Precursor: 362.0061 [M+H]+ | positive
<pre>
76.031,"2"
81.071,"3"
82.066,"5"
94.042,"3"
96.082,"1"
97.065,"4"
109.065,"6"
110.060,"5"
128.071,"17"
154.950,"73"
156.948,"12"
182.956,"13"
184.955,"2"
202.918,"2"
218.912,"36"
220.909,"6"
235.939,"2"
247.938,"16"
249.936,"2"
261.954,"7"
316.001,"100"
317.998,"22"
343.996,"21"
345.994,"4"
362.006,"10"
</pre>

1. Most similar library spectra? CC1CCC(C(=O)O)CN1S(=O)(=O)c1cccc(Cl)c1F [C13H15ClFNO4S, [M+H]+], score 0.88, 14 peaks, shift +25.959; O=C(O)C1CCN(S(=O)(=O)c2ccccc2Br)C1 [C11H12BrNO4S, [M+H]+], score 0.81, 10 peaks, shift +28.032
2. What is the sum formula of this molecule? C13H16BrNO4S
3. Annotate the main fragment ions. 316.001 C12H15BrNO2S+, 218.912 C6H4BrO2S+, 154.950 C6H4Br+
4. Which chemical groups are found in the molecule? carboxylic acid, sulfonamide, benzene ring, piperidine, aryl bromide
5. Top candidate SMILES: c1ccc(Br)c(S(=O)(=O)N2CC(C(=O)O)CCC2C)c1
6. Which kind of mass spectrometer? Bruker timsTOF Pro 2
7. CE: 20/40/60 eV combined
8. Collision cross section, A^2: 159.5
